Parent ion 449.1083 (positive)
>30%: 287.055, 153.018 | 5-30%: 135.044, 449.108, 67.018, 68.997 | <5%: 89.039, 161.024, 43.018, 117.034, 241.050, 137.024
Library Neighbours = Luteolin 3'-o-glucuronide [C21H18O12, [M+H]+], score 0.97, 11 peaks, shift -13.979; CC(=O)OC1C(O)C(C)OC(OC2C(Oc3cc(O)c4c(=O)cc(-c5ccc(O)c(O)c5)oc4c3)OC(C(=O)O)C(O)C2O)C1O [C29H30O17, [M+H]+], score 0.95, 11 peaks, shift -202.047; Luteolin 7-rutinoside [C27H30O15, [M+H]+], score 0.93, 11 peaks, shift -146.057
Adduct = [M+H]+
Neutral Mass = 448.1006
Formula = C21H20O11
Np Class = Shikimates and Phenylpropanoids > Flavonoids > Flavones
Name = luteolin-4'-o-glucoside
Smiles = O=c1cc(-c2ccc(OC3OC(CO)C(O)C(O)C3O)c(O)c2)oc2cc(O)cc(O)c12
Reported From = Punica granatum, Pseudognaphalium affine, Phillyrea latifolia, Lathyrus pratensis and others
Instrument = Orbitrap ID-X, MSn scans merged into one pseudo-MS2
Collision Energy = stepped or merged NCE 20/30/40/60
